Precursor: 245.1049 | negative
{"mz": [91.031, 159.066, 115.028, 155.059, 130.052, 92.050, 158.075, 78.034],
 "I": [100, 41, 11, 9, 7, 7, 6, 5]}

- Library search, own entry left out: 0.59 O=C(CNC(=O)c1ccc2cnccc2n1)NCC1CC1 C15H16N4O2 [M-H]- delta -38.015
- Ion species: [M-H]-
- Formulas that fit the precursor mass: C12H14N4O2 (+2.0 ppm), C12H22OS2 (+3.9 ppm), C11H19ClN2O2 (-5.4 ppm); 11 CHNOPSFCl formulas within 10 ppm
- What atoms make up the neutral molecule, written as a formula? C12H14N4O2
- How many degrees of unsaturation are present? 8
- Annotated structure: COC(=O)C1CCn2c(nnc2-c2ccc[nH]2)C1
- What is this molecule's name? methyl 3-(1H-pyrrol-2-yl)-5H,6H,7H,8H-[1,2,4]triazolo[4,3-a]pyridine-7-carboxylate
- MS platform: Bruker timsTOF Pro 2
- CE: 60 eV
- CCS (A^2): 159.9
